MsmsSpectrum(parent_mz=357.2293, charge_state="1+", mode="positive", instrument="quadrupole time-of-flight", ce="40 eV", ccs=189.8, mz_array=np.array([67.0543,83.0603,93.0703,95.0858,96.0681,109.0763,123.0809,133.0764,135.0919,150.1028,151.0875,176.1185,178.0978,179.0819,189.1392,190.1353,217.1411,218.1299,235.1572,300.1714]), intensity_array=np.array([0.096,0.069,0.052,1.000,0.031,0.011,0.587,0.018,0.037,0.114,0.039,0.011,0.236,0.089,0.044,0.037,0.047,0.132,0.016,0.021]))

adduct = [M+H]+
formula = C20H28N4O2
groups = amide; lactam; imidazole
smiles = CC(C(=O)NC1CCC(=O)N(C2CC2)C1c1nccn1C)=C1CCCC1
